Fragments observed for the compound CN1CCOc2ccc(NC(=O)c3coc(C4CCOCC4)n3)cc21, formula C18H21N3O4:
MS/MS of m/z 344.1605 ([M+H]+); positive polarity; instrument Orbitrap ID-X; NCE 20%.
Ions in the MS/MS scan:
+++ 30-100%: 344.1591 [C18H22N3O4+]
++ 5-30%: 164.0942 [C9H12N2O+]	191.0813 [C10H11N2O2+]
+ 0-5%: 198.0757	232.1080 [C12H14N3O2+]	326.1493 [C18H20N3O3+]
